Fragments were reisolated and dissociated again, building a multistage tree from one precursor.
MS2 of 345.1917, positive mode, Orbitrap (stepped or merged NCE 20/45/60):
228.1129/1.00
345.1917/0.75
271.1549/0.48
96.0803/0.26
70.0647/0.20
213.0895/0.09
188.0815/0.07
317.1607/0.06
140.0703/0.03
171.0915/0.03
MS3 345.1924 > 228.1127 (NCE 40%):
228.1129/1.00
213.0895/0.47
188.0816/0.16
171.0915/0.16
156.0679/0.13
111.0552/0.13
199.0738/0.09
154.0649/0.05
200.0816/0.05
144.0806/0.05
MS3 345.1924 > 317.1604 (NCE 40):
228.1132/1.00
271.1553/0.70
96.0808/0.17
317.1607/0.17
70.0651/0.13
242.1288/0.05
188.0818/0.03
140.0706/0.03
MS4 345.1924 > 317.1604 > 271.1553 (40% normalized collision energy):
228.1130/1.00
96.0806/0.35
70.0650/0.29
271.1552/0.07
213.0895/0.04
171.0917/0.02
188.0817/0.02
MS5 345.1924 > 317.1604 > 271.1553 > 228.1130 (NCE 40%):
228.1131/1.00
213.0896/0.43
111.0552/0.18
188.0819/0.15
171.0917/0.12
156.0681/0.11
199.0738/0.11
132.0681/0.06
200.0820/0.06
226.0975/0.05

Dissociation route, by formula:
C18H25N4O3+ -(C5H11NO2)-> C13H14N3O+
C18H25N4O3+ -(C2H4)-> C16H21N4O3+ -(CH2O2)-> C15H19N4O+ -(C2H5N)-> C13H14N3O+
So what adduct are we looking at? [M+H]+
From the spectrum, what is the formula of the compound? C18H24N4O3
Predicted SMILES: CCOC(=O)CN1CCC(c2nn(C)c(=O)n2-c2ccccc2)CC1
